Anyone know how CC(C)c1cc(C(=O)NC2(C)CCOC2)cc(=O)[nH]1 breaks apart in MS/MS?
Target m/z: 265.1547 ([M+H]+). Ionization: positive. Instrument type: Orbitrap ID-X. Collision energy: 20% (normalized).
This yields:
265.155 <100> C14H21N2O3+
181.097 <17> C9H13N2O2+
85.065 <6> C5H9O+
164.071 <3> C9H10NO2+
